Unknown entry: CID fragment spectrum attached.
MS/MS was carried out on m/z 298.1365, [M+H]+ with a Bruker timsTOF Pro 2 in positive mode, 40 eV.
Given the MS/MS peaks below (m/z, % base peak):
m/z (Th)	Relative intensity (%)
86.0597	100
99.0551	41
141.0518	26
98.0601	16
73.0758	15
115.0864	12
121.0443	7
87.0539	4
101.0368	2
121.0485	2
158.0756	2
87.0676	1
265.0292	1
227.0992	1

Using [M+H]+, the arithmetic 298.1365 - 1.0073 gives 297.1292 Da for M.
23 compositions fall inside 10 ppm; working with C14H17F2N3O2 (+1.1 ppm; RDBE 7).
Explained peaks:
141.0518 C8H7F2+, loss of C6H11N3O2
99.0551 C4H7N2O+, loss of C10H11F2NO
98.0601 C5H8NO+, loss of C9H10F2N2O
86.0597 C4H8NO+, loss of C10H10F2N2O
73.0758 C3H9N2+, loss of C11H9F2NO2
Substructure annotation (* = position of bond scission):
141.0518 *CCc1cc(F)ccc1F
98.0601 *CCNC(=O)CC*
Formula C14H17F2N3O2 - structure C(CNC(=O)N1CCNC(=O)CC1)c1cc(F)ccc1F.
